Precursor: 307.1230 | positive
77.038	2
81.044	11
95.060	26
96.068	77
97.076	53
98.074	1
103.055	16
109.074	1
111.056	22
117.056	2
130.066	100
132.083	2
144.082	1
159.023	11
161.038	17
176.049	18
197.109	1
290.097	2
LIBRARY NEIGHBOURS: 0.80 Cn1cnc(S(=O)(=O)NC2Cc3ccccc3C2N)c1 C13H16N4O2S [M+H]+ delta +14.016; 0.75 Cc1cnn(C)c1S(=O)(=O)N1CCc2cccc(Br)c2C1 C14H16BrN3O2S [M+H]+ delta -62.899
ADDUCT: [M+H]+
CANDIDATE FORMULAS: C14H18N4O2S (+2.2 ppm), C12H23N2O3PS (-3.2 ppm), C12H20FN2O4P (+4.1 ppm), C8H18ClF3N6O (-8.3 ppm); 41 CHNOPSFCl formulas within 10 ppm
FORMULA: C14H18N4O2S
FRAGMENTS: 161.038 C5H9N2O2S+, 130.066 C9H8N+, 97.076 C5H9N2+, 96.068 C5H8N2+, 95.060 C5H7N2+
SMILES: O=S(=O)(NC1Cc2ccccc2C1N)c1cnc(C)n1C
INSTRUMENT: Bruker timsTOF Pro 2
COLLISION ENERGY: 40 eV
CCS: 171.6
